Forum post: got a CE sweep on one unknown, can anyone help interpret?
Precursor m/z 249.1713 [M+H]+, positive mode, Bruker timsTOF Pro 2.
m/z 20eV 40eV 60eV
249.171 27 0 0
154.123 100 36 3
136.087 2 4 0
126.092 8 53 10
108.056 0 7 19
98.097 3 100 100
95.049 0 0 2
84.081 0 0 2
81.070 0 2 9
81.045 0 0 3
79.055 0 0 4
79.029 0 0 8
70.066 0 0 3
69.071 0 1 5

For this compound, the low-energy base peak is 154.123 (C9H16NO+) and the high-energy base peak is 98.097 (C6H12N+).
Product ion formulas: 154.123 C9H16NO+, 126.092 C7H12NO+, 108.056 C5H6N3+, 98.097 C6H12N+
From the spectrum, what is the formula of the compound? C13H20N4O
Chemical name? 1-{3-[(pyrazin-2-yl)amino]propyl}azepan-2-one
Tentative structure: O=C1CCCCCN1CCCNc1cnccn1
